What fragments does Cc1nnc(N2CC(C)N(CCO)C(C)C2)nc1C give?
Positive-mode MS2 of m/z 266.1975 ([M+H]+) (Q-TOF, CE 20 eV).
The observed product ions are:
m/z (Th)     RA %
-------------------------
266.1979     100
208.1554     3
207.1599     3
205.1453     31
165.1142     80
102.0924     11
CCS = 165.5
